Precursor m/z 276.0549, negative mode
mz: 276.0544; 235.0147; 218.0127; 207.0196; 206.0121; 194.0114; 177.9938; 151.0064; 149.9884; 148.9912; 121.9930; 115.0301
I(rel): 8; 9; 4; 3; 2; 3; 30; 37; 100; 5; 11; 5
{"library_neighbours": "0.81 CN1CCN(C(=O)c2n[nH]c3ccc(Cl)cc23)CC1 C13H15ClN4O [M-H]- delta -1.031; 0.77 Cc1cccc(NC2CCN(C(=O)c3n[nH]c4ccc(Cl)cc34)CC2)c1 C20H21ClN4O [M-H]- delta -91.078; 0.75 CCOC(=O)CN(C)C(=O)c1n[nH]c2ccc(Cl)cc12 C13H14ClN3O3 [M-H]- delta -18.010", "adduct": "[M-H]-", "formula": "C13H12ClN3O2", "fragments": "235.0147 C10H6ClN3O2-, 218.0127 C10H5ClN3O-, 194.0114 C8H5ClN3O-, 177.9938 C8H3ClN2O-, 151.0064 C7H4ClN2-, 148.9912 C7H2ClN2-, 115.0301 C7H3N2-", "name": "5-chloro-3-{3-oxa-6-azabicyclo[3.1.1]heptane-6-carbonyl}-1H-indazole", "smiles": "O=C(c1n[nH]c2ccc(Cl)cc12)N1C2COCC1C2", "instrument": "Bruker timsTOF Pro 2", "collision_energy": "40 eV", "ccs": "160.7"}
